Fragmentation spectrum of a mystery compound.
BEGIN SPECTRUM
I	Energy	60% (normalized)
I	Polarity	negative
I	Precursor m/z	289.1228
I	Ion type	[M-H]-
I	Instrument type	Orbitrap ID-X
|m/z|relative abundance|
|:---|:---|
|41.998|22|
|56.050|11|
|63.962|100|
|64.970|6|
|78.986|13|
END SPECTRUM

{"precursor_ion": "C12H21N2O4S-", "formula": "C12H22N2O4S", "smiles": "COC1(CNC(=O)N2CCS(=O)(=O)CC2C)CCC1"}
